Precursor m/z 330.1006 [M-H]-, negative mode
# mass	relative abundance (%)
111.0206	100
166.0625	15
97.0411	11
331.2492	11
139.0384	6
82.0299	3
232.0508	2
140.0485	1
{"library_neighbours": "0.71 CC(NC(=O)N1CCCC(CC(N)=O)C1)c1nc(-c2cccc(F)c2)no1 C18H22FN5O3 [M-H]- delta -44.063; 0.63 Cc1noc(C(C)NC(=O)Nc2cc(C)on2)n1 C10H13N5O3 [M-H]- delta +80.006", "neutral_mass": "331.1081", "candidate_formulas": "C15H14FN5O3 (-0.6 ppm), C14H22Cl2F3N (-0.8 ppm), C15H19F2NO3S (+7.6 ppm); 54 CHNOPSFCl formulas within 10 ppm", "formula": "C15H14FN5O3", "precursor_ion": "C15H13FN5O3-", "fragments": "166.0625 C7H8N3O2-, 97.0411 C4H5N2O-, 82.0299 C4H4NO-", "rdbe": "11", "groups": "urea, benzene ring, aryl fluoride", "smiles": "Cc1cc(NC(=O)NC(C)c2nc(-c3ccc(F)cc3)no2)no1", "name": "1-{1-[3-(4-fluorophenyl)-1,2,4-oxadiazol-5-yl]ethyl}-3-(5-methyl-1,2-oxazol-3-yl)urea", "instrument": "Bruker timsTOF Pro 2", "collision_energy": "20 eV", "ccs": "185.9"}
